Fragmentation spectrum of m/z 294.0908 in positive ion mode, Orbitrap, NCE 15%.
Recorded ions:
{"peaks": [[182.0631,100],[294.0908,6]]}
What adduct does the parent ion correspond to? [M+H]+
Which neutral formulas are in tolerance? C13H15N3O3S (+0.4 ppm), C9H18ClF2NO5 (-2.2 ppm), C10H19ClF3NOS (+2.5 ppm), C14H8FN7 (+3.4 ppm), C10H13F2N3O5 (+4.1 ppm); 22 CHNOPSFCl formulas within 5 ppm
What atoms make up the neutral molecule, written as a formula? C13H15N3O3S
What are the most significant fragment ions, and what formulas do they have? 182.0631 C9H12NOS+
Elucidated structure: CCc1ccc(C(=O)NCCn2cnc(C(=O)O)c2)s1
